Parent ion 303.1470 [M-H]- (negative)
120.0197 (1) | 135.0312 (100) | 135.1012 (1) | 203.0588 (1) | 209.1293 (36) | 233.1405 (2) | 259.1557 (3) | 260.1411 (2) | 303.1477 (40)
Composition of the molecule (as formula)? C15H20N4O3
Structural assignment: CCC(OC1CCCCC1)c1nc(-c2cc(O)ncn2)no1
Any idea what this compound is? 6-{5-[1-(cyclohexyloxy)propyl]-1,2,4-oxadiazol-3-yl}pyrimidin-4-ol
Instrument: Bruker timsTOF Pro 2
Which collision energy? 20 eV
Collision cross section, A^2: 185.2
